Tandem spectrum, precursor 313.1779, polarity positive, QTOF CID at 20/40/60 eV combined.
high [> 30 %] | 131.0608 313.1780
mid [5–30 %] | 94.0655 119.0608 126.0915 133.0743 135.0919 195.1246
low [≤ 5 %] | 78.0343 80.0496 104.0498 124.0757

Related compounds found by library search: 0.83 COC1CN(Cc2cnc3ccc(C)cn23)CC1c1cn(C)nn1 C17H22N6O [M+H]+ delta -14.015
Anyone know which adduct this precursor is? [M+H]+
What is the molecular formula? C16H20N6O
Putative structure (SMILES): COC1CN(Cc2cccc3nccn23)CC1c1cn(C)nn1
